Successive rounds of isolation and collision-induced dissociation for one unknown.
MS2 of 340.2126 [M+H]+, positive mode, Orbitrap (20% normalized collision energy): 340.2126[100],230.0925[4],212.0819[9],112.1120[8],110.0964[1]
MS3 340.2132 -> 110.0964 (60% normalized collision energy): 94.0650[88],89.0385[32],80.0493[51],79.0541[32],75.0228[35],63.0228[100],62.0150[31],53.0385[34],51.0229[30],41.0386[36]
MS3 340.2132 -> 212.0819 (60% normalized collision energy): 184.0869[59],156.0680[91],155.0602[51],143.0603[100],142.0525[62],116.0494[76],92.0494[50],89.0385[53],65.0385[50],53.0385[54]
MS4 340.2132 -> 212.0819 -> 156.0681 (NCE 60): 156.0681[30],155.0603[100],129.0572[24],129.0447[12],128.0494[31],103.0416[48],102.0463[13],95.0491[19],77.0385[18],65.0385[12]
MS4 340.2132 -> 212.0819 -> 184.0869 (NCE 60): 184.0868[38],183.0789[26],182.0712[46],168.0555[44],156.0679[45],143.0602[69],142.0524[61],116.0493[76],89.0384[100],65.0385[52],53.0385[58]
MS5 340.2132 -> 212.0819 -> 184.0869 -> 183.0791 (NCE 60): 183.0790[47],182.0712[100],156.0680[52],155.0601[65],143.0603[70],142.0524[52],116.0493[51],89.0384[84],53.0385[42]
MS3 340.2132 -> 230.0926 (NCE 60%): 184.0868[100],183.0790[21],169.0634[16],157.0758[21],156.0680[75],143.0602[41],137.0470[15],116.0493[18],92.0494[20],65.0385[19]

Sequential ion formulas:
C19H26N5O+ -(C12H14N4O)-> C7H12N+
C19H26N5O+ -(C7H16N2)-> C12H10N3O+ -(C2H2NO)-> C10H8N2+
C19H26N5O+ -(C7H16N2)-> C12H10N3O+ -(CO)-> C11H10N3+ -(H)-> C11H9N3+
Formula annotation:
C19H25N5O
Can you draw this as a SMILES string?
Cc1ccc(Nc2cccc(C(=O)NCC3(C)CCNCC3)c2)nn1
